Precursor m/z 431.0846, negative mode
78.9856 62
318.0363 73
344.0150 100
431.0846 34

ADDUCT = [M-H]-
NEUTRAL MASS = 432.0911
FORMULA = C21H21ClN2O4S
SMILES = O=C(CS(=O)(=O)c1cn(Cc2ccc(Cl)cc2)c2ccccc12)N1CCOCC1
INSTRUMENT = Orbitrap ID-X
COLLISION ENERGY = 30% (normalized)
